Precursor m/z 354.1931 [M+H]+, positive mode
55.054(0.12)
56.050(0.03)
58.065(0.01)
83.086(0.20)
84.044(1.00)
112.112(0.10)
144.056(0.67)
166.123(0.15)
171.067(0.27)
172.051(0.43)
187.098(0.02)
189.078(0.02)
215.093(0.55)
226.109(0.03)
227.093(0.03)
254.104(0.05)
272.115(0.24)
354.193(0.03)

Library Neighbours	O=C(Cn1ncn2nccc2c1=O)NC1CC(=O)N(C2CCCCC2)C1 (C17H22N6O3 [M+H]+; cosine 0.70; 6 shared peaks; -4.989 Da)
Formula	C19H23N5O2
Smiles	O=C(NC1CCN(C2CCCCC2)C1=O)c1ccnc(-c2ncc[nH]2)c1
Instrument	Orbitrap ID-X
Collision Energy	NCE 45
